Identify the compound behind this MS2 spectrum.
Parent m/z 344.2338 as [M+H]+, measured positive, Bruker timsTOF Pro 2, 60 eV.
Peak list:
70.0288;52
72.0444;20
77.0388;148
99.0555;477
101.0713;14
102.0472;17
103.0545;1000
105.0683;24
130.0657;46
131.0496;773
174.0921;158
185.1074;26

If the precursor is [M+H]+, then M = 344.2338 - 1.0073 = 343.2265 Da.
With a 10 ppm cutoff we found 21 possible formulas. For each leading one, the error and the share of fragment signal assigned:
C20H29N3O2 +1.6 ppm, 99%
C13H26FN9O +6.1 ppm, 63%
C16H25N9 +9.4 ppm, 45%
In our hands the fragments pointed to C20H29N3O2: +1.6 ppm, RDBE 8.
How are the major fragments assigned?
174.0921 C11H12NO+, loss of C9H18N2O
131.0496 C9H7O+, loss of C11H23N3O
130.0657 C9H8N+, loss of C11H22N2O2
103.0545 C8H7+, loss of C12H23N3O2
99.0555 C4H7N2O+, loss of C16H23NO
77.0388 C6H5+, loss of C14H25N3O2; phenyl
70.0288 C3H4NO+, loss of C17H26N2O
Explained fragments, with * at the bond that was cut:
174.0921 *CCNC(=O)CC(*)c1ccccc1
131.0496 *C(=O)CC(*)c1ccccc1
103.0545 *CC(*)c1ccccc1
77.0388 *c1ccccc1
Everything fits O=C1CC(c2ccccc2)N(CC(=O)NC2CCCCCC2)CCN1, a C20H29N3O2 molecule.
